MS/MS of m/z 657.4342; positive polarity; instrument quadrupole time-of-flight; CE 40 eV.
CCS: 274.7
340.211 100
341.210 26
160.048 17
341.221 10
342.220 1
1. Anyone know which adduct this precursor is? [2M+Na]+
2. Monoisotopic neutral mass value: 317.2216
3. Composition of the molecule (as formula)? C17H27N5O
4. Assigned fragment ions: 340.211 C17H27N5NaO+; 160.048 C6H7N3NaO+
5. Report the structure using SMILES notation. Cn1ccnc1CNC(=O)N1CCN(C2CC3CCC2C3)CC1
